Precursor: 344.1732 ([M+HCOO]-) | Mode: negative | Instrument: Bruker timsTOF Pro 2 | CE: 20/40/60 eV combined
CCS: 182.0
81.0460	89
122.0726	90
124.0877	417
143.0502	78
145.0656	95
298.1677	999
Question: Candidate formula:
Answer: C16H21N5O
Question: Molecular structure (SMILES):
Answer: Cc1ccccc1CCC(=O)NC1CNCC1n1ccnn1
